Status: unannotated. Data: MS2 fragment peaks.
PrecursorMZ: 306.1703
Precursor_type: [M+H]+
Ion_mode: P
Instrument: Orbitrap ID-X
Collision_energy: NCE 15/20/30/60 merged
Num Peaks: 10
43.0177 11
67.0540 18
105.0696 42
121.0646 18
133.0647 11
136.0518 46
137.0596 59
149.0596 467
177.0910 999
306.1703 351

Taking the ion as [M+H]+, the neutral mass is 306.1703 - 1.0073 = 305.1630 Da.
Got 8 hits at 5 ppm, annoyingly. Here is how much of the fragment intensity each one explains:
C17H23NO4 +1.0 ppm, 100%
C10H23N7O2S -1.2 ppm, 71%
C15H25F2NOS +1.7 ppm, 5%
C18H19N5 -3.3 ppm, 4%
C11H24N5O3P +4.4 ppm, 12%
Taking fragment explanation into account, C17H23NO4 ranks highest (+1.0 ppm; RDBE 7).
How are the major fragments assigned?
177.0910 C11H13O2+, loss of C6H11NO2
149.0596 C9H9O2+, loss of C8H15NO2
137.0596 C8H9O2+, loss of C9H15NO2
136.0518 C8H8O2+, loss of C9H16NO2
105.0696 C8H9+, loss of C9H15NO4
These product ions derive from CC(C)(C(=O)NC1CCOCC1)c1ccc2c(c1)OCCO2, molecular formula C17H23NO4.
